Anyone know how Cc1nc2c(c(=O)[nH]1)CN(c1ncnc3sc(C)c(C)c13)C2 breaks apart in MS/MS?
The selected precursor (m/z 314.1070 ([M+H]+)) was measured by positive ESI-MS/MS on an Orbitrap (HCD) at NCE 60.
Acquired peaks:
mz <- c(56.049, 66.034, 83.060, 107.060, 124.087, 138.037, 150.066, 152.082, 163.033, 165.048, 180.059, 190.044, 201.049, 218.075, 228.060, 245.086)
intensity <- c(13, 32, 17, 100, 23, 14, 14, 21, 66, 20, 22, 30, 16, 21, 60, 15)
ann <- c(NA, NA, "C4H7N2+", "C6H7N2+", "C6H10N3+", NA, "C7H8N3O+", "C7H10N3O+", "C8H7N2S+", "C8H9N2S+", "C8H10N3S+", "C9H8N3S+", NA, NA, NA, NA)
